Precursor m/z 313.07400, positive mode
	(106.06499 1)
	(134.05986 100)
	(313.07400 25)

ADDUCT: [M+H]+
FORMULA: C17H13ClN2O2
PRECURSOR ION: C17H14ClN2O2+
GROUPS: carbamate; benzene ring; pyridine; aryl chloride
SMILES: c1cc(Cl)cc2nccc(OC(=O)N(C)c3ccccc3)c12
NAME: 7-chloro-4-quinolinyl methyl(phenyl)carbamate
INSTRUMENT: Orbitrap ID-X
COLLISION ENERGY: NCE 15%
